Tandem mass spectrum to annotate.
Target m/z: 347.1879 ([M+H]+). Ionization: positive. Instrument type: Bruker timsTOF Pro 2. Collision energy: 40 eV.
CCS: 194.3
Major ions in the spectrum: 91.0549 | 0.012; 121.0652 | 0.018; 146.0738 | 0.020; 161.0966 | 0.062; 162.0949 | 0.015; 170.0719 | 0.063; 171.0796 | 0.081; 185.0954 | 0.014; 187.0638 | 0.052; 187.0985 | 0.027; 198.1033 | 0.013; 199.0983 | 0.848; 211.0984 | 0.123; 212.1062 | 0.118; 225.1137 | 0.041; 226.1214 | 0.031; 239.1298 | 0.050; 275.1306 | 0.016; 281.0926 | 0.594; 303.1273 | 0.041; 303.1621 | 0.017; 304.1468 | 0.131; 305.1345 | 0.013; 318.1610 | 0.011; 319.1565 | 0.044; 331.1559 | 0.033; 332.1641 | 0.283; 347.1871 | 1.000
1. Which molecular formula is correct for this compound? C21H22N4O
2. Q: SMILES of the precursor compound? c1cc(-c2nc(C)cc(N3CCC(c4ccc(OC)cc4)C3)n2)ccn1
